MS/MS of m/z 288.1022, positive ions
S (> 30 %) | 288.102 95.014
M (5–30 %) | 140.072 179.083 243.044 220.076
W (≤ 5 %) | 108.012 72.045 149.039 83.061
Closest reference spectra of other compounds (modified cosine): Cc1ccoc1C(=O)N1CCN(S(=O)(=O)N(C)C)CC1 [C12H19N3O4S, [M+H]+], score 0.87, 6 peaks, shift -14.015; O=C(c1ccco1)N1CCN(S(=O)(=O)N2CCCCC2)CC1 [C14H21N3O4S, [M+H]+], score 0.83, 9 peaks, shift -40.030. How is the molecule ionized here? [M+H]+. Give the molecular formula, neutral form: C11H17N3O4S. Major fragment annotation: 179.083 C9H11N2O2+, 140.072 C7H10NO2+, 95.014 C5H3O2+. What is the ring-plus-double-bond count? 5. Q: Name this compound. 4-(furan-2-carbonyl)-N,N-dimethylpiperazine-1-sulfonamide. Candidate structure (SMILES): CN(C)S(=O)(=O)N1CCN(C(=O)c2ccco2)CC1. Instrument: Bruker timsTOF Pro 2. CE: 20 eV. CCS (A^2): 158.2.
